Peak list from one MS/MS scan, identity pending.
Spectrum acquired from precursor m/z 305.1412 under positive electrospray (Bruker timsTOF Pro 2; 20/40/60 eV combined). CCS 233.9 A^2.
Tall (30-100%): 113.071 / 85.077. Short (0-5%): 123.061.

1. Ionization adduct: [M+H]+
2. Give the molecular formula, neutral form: C15H17FN4O2
3. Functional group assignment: lactam; tertiary amine; benzene ring; piperazine; aryl fluoride
4. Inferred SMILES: Cc1cc(F)ccc1Cc1noc(CN2CCNC(=O)C2)n1
